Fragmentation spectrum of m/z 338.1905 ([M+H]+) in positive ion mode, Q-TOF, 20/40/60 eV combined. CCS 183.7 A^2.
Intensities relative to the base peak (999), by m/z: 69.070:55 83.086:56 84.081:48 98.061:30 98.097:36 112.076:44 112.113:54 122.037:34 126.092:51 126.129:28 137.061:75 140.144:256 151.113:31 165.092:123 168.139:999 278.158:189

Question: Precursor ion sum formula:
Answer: C17H28N3O2S+
Question: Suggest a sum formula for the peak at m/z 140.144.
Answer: C9H18N+
Question: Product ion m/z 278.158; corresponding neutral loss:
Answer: CH4N2O
Question: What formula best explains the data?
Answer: C17H27N3O2S
Question: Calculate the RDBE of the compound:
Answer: 6
Question: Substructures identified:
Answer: amide; urea; thiophene
Question: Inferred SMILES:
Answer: CCCC1CCCN(C(=O)CC(NC(N)=O)c2cccs2)CC1
